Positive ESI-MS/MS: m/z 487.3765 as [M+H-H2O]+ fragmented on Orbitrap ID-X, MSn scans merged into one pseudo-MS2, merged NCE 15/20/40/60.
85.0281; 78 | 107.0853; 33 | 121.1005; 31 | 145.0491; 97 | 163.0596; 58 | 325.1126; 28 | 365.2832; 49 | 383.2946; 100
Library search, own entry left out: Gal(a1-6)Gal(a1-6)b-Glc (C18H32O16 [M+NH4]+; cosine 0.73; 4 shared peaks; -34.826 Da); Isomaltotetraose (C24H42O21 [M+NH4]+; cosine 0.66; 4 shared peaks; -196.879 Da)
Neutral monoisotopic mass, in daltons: 504.3815
Formula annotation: C31H52O5
Which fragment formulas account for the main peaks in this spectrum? 383.2946 C26H39O2+, 365.2832 C26H37O+, 121.1005 C9H13+, 107.0853 C8H11+, 85.0281 C4H5O2+
What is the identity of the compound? 25-MethoxyalisolA
Proposed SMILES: C(O)(CC(C)C1=C2CC(O)C3C4(C)CCC(=O)C(C)(C)C4CCC3(C)C2(C)CC1)C(O)C(C)(C)OC
Organism(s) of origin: Alisma plantago-aquatica
